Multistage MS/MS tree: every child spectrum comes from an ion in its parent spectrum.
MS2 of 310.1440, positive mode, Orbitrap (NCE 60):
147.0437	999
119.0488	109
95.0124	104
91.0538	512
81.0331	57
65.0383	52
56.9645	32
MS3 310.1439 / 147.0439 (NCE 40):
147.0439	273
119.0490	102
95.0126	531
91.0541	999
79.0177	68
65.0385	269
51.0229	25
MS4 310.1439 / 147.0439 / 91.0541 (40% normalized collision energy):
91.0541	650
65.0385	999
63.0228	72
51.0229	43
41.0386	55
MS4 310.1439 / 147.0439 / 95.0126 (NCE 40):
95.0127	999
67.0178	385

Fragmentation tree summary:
C19H20NO3+, minus C10H13NO gives C9H7O2+, minus C2O2 gives C7H7+
C19H20NO3+, minus C10H13NO gives C9H7O2+, minus C4H4 gives C5H3O2+
Which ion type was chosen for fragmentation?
[M+H]+
Which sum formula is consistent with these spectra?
C19H19NO3
Suggested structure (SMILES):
c1cocc1-c1ccc(CNC(=O)C(CC)c2ccccc2)o1
